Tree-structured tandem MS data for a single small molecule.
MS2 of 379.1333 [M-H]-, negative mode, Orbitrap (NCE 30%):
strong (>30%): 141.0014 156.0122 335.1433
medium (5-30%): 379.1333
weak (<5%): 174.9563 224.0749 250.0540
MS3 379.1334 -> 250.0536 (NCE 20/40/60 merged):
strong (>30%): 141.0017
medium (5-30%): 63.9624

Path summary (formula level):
C18H23N2O5S- -(C6H11NO2)-> C12H12NO3S-
So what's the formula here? C18H24N2O5S. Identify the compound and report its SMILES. C=CCC(C)NC(=O)C1CCN(S(=O)(=O)c2ccc(C(=O)O)cc2)CC1.
